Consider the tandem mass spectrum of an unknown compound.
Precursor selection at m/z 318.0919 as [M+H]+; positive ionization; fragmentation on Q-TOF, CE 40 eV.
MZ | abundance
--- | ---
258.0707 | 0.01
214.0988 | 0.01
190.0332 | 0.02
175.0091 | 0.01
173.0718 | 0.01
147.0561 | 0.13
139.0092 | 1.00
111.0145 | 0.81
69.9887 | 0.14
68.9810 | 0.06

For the [M+H]+ case the neutral comes to 318.0919 - 1.0073 = 317.0846 Da.
Of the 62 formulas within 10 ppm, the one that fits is C15H15N3O3S (+3.8 ppm, RDBE 10).
Explained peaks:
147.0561 C8H7N2O+, loss of C7H9NO2S
111.0145 C5H5NS+, loss of C10H11N2O3
Candidate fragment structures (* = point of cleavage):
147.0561 *c1ccc(-c2noc(*)n2)cc1
111.0145 *Cc1nc(C)c(*)s1
The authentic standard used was 5-[2-(methoxymethyl)-4-methyl-1,3-thiazol-5-yl]-3-(4-methoxyphenyl)-1,2,4-oxadiazole, C15H15N3O3S, SMILES COCc1nc(C)c(-c2nc(-c3ccc(OC)cc3)no2)s1.
